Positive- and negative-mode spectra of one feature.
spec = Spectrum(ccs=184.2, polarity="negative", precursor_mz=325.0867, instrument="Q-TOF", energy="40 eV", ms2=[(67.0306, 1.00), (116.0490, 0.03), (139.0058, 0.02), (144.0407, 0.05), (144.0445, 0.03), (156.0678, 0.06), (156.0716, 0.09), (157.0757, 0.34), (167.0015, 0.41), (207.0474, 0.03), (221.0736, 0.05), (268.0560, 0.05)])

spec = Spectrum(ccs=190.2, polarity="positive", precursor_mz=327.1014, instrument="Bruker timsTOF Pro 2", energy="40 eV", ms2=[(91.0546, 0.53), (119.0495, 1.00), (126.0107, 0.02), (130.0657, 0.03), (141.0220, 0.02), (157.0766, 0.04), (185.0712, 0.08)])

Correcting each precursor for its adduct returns 326.0940 from 325.0867 as [M-H]-, 326.0941 from 327.1014 as [M+H]+.
FORMULA	C17H15ClN4O
FRAGMENTS	from the [M-H]- precursor, 167.0015 C7H4ClN2O-, 157.0757 C10H9N2-, 156.0678 C10H8N2-, 144.0445 C9H6NO-, 67.0306 C3H3N2-
SMILES	O=C(NCc1ccc(Cl)cn1)c1cccc(Cn2ccnc2)c1
NAME	N-[(5-chloropyridin-2-yl)methyl]-3-[(1H-imidazol-1-yl)methyl]benzamide
